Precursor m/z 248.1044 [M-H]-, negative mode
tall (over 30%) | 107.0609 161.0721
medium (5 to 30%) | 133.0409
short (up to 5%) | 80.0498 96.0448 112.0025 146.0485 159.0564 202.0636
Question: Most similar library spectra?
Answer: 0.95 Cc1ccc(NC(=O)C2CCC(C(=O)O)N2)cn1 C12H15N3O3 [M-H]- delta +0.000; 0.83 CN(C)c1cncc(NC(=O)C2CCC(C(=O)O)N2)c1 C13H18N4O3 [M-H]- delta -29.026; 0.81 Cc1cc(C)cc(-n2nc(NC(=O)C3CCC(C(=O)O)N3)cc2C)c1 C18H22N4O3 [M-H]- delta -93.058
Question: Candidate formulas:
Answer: C12H15N3O3 (+1.3 ppm), C9H16FN3O4 (-3.2 ppm), C10H20NO4P (-5.3 ppm), C12H18ClF2N (+8.4 ppm); 10 CHNOPSFCl formulas within 10 ppm
Question: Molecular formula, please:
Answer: C12H15N3O3
Question: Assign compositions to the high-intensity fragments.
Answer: 161.0721 C9H9N2O-, 159.0564 C9H7N2O-, 133.0409 C7H5N2O-, 107.0609 C6H7N2-
Question: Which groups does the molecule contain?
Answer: carboxylic acid; amide; secondary amine; pyridine; pyrrolidine
Question: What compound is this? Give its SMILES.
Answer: Cc1cncc(NC(=O)C2CCC(C(=O)O)N2)c1
Question: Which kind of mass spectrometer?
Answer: Bruker timsTOF Pro 2
Question: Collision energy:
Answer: 40 eV
Question: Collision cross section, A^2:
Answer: 169.4
